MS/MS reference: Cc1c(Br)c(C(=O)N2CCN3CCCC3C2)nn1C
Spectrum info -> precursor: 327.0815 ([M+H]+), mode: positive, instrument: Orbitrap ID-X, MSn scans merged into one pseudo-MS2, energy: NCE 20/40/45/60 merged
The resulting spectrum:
56.049 <53> "C3H6N+"
93.045 <8> "C5H5N2+"
94.052 <6> "C5H6N2+"
120.056 <5> "C6H6N3+"
125.107 <10> "C7H13N2+"
131.944 <14>
199.982 <13> "C6H7BrN3+"
200.966 <100> "C6H6BrN2O+"
244.008 <19> "C8H11BrN3O+"
284.039 <8> "C11H15BrN3O+"
327.081 <86> "C13H20BrN4O+"
